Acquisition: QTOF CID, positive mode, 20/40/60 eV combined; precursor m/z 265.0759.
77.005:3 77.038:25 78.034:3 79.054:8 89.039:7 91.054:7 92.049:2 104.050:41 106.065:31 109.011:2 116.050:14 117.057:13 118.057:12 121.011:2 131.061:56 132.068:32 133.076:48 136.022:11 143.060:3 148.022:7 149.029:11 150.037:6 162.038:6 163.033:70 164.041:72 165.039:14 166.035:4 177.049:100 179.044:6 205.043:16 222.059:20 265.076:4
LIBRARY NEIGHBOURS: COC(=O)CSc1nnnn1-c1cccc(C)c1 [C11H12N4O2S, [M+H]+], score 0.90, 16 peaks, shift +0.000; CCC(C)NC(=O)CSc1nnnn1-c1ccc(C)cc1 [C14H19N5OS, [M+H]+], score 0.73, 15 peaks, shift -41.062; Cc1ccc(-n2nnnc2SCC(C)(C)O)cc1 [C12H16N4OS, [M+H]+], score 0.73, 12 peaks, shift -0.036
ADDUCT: [M+H]+
CANDIDATE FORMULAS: C12H18Cl2O2 (+0.9 ppm), C11H12N4O2S (+2.0 ppm), C9H14FN2O4P (+4.2 ppm), C9H17N2O3PS (-4.3 ppm), C8H16ClF3N2S (+4.3 ppm); 28 CHNOPSFCl formulas within 10 ppm
FORMULA: C11H12N4O2S
SMILES: COC(=O)CSc1nnnn1-c1ccccc1C
